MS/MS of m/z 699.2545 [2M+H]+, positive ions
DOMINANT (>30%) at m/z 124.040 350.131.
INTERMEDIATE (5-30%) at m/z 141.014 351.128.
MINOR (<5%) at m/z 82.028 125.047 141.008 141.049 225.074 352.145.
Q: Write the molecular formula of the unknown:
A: C17H17F2N3O3
Q: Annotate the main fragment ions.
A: 350.131 C17H18F2N3O3+; 124.040 C6H6NO2+; 82.028 C4H4NO+
Q: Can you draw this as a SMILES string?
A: c1(C)noc(C)c1C(=O)N1CCN(C(=O)c2ccc(F)cc2F)CC1
Q: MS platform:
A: Bruker timsTOF Pro 2
Q: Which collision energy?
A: 20/40/60 eV combined
Q: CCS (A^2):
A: 271.5
